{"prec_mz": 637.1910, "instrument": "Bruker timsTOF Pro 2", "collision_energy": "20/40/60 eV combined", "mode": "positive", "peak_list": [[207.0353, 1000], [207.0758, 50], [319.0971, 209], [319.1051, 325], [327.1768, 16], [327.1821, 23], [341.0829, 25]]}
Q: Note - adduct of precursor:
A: [2M+H]+
Q: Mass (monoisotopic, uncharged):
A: 318.0928
Q: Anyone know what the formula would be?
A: C15H12F2N4O2
Q: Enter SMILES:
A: Cc1cc(CNC(=O)c2c[nH]nc2-c2c(F)cccc2F)no1
Q: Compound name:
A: 3-(2,6-difluorophenyl)-N-[(5-methyl-1,2-oxazol-3-yl)methyl]-1H-pyrazole-4-carboxamide
